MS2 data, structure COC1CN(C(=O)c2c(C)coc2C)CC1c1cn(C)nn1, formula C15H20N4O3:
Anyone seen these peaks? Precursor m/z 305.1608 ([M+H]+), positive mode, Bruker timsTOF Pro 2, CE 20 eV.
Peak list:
m/z (Th)	123.0445	126.0911	183.1250	209.1037	305.1610
norm. int.	1.00	0.02	0.09	0.19	0.26
annotation	C7H7O2+	C7H12NO+	C8H15N4O+	C9H13N4O2+	C15H21N4O3+
